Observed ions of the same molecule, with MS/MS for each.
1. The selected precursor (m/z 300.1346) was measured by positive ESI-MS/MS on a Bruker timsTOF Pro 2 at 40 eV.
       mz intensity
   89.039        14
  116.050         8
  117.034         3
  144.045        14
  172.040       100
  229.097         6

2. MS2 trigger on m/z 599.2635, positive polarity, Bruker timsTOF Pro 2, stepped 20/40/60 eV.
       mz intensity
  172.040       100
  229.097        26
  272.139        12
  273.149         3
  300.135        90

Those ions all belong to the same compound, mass 299.1273 from 300.1346 as [M+H]+; 299.1281 from 599.2635 as [2M+H]+.
{"formula": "C16H17N3O3", "fragments": "from the [M+H]+ precursor, 229.097 C13H13N2O2+; 172.040 C10H6NO2+; 144.045 C9H6NO+; 116.050 C8H6N+; 89.039 C7H5+", "smiles": "o1cncc1-c1ccc(C(=O)N2CCCNC(=O)C2C)cc1"}
